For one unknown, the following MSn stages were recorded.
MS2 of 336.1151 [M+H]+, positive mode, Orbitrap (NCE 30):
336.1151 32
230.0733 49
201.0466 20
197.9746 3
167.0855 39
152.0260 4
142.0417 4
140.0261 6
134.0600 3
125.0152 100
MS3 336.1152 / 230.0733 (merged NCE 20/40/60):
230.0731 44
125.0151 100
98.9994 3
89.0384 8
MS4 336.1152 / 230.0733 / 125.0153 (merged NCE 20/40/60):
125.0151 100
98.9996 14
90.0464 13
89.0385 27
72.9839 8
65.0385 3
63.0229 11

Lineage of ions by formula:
C21H19ClNO+, minus C7H6O gives C14H13ClN+, minus C7H7N gives C7H6Cl+
Molecular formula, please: C21H18ClNO. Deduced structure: O=C(NCc1ccccc1Cl)C(c1ccccc1)c1ccccc1.
